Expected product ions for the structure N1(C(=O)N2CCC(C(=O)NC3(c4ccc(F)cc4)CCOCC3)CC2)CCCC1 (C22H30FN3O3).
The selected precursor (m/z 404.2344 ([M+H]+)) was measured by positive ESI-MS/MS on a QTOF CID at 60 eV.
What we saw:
98.060 | 34.4
109.046 | 100.0
112.076 | 33.8
121.045 | 71.6
123.061 | 33.7
135.061 | 26.1
146.054 | 17.4
149.077 | 58.0
